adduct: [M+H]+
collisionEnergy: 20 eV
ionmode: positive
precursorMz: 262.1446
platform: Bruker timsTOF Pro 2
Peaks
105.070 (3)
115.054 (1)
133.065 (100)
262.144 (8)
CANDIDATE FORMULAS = C15H19NO3 (+3.2 ppm), C13H16FN5 (-6.3 ppm), C12H23NO3S (-9.7 ppm); 10 CHNOPSFCl formulas within 10 ppm
FORMULA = C15H19NO3
FRAGMENTS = 133.065 C9H9O+; 105.070 C8H9+
SMILES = CCc1ccccc1C(=O)N(CC(=O)O)CC1CC1
NAME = 2-[N-(cyclopropylmethyl)-1-(2-ethylphenyl)formamido]acetic acid
